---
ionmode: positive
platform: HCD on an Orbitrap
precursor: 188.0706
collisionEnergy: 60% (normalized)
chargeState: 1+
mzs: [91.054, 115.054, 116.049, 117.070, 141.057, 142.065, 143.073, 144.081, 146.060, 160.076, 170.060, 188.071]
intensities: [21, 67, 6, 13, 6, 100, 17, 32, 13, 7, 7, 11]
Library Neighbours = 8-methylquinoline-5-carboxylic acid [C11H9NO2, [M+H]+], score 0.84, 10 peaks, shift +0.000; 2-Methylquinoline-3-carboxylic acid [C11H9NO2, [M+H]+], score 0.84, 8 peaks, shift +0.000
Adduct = [M+H]+
Candidate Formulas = C11H9NO2 (0.0 ppm), C6H10ClN5 (+4.5 ppm), C6H12F3NS (-5.0 ppm)
Formula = C11H9NO2
Neutral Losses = H2O (water) to 170.060; CO (carbon monoxide) to 160.076; CO2 (carbon dioxide) to 144.081; CH2O2 (formic acid (or H2O + CO)) to 142.065
Groups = carboxylic acid; benzene ring; pyridine
Smiles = Cc1cc2cccc(C(=O)O)c2cn1
